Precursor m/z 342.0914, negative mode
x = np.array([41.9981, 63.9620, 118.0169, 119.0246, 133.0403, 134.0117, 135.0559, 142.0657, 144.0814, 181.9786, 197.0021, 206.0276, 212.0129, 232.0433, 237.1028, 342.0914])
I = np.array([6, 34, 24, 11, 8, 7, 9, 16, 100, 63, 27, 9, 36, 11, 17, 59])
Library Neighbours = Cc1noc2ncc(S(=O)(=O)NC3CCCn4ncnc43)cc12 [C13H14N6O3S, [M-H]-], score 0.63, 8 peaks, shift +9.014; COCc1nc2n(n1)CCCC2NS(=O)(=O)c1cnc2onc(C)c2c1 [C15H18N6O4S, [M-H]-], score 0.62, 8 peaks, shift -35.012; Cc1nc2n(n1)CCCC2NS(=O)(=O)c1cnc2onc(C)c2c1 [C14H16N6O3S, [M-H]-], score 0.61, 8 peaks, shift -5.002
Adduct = [M-H]-
Candidate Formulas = C15H19FNO5P (+0.6 ppm), C17H17N3O3S (-1.1 ppm), C11H16F3N3O6 (-1.3 ppm), C12H20F3N3OS2 (-3.8 ppm); 39 CHNOPSFCl formulas within 5 ppm
Formula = C17H17N3O3S
Smiles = Cc1ccc2c(c1)CCC2NS(=O)(=O)c1cnc2onc(C)c2c1
Instrument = Orbitrap ID-X
Collision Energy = NCE 30
